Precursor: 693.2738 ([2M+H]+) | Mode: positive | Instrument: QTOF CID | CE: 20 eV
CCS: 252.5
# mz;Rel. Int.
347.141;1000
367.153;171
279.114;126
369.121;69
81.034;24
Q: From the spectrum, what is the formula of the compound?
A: C18H19FN2O4
Q: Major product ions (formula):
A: 347.141 C18H20FN2O4+, 279.114 C14H16FN2O3+
Q: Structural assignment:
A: O=C(NCCOc1cccc(F)c1)C1CC(=O)N(Cc2ccco2)C1
